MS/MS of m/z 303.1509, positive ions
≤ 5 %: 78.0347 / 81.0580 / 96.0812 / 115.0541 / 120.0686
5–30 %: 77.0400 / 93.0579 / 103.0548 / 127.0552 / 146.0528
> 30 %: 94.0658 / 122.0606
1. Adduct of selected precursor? [M+H]+
2. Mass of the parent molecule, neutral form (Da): 302.1431
3. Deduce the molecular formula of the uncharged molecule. C17H19FN2O2
4. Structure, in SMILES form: Cc1cc(C)c(C(=O)N2CC(O)CC2c2cccc(F)c2)[nH]1
5. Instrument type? Bruker timsTOF Pro 2
6. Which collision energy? 60 eV
7. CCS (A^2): 165.4
